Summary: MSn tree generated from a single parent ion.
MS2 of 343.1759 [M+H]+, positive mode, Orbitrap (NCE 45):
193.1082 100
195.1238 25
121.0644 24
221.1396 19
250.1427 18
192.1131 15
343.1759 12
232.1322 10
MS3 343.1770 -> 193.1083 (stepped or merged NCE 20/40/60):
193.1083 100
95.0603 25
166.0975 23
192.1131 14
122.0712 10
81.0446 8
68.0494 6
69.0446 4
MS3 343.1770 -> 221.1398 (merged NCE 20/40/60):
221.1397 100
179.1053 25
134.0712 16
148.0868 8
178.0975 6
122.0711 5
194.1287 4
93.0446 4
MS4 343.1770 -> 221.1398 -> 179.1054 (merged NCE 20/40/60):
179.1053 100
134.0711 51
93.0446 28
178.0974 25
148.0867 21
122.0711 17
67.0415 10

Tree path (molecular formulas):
C18H23N4O3+ -(C9H10O2)-> C9H13N4O+
C18H23N4O3+ -(C7H6O2)-> C11H17N4O+ -(C2H4N)-> C9H13N3O+
1. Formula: C18H22N4O3
2. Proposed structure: CC(Oc1ccccc1)C(=O)NCc1nccc(N2CCOCC2)n1
